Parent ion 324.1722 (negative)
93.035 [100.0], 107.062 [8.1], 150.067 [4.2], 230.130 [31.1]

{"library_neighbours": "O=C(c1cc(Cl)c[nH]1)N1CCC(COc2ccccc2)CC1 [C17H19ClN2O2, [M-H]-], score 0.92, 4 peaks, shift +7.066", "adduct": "[M-H]-", "candidate_formulas": "C11H25ClFN7O (+0.5 ppm), C19H23N3O2 (+1.4 ppm), C11H27N5O4S (+3.4 ppm), C18H28ClNO2 (-4.2 ppm); 27 CHNOPSFCl formulas within 10 ppm", "formula": "C19H23N3O2", "precursor_ion": "C19H22N3O2-", "fragments": "230.130 C13H16N3O-; 107.062 C6H7N2-; 93.035 C6H5O-", "smiles": "O=C(NC1CCC(Oc2ccccc2)CC1)c1cc(C2CC2)[nH]n1", "instrument": "Bruker timsTOF Pro 2", "collision_energy": "40 eV", "ccs": "196.9"}
